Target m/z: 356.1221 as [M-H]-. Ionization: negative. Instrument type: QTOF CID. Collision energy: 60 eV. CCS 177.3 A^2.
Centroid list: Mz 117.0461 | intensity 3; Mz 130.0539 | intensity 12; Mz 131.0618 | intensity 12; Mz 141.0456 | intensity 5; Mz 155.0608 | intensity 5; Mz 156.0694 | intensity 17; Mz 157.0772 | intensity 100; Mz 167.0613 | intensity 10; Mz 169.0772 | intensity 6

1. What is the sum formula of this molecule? C19H17F2N3O2
2. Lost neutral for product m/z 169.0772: C8H7F2NO2
3. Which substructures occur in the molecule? amide; benzene ring; pyrrolidine; imidazole
4. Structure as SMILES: c1(OC(F)F)cccc(C(=O)N2CCCC2c2nc3ccccc3[nH]2)c1
